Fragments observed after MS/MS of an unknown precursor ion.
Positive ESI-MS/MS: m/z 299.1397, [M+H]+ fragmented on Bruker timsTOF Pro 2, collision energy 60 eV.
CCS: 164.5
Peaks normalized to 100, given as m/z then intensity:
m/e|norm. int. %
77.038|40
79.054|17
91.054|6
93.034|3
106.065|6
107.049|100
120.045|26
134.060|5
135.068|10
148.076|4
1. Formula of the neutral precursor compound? C17H18N2O3
2. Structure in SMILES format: NC(=O)COc1cccc(CN2CCOc3ccccc32)c1
